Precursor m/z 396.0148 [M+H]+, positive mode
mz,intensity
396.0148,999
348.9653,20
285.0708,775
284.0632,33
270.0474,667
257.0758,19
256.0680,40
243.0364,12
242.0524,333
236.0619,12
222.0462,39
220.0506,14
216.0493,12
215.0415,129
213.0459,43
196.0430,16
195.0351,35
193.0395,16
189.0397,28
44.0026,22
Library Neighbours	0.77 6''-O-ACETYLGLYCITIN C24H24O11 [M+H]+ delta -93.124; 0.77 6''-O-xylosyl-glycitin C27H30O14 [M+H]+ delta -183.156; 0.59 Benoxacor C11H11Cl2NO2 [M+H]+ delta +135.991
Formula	C16H12BrF2N3O2
Smiles	O(C)C(=O)c1cc2c(ncn2C)c(F)c1Nc1ccc(Br)cc1F
Instrument	Orbitrap ID-X, MSn scans merged into one pseudo-MS2
Collision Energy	NCE 20/40/60 merged
